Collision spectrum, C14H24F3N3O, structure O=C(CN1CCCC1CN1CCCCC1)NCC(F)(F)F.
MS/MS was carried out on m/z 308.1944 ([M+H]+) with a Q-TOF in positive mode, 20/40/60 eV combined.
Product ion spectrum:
**abundant, >30%** 96.081; 223.106; 308.195
**less abundant, 5-30%** 112.037; 169.059
**low abundance, <5%** 68.050; 80.050; 81.058; 82.065; 83.073; 84.081; 112.076; 124.076; 195.074
Ion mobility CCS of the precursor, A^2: 166.7
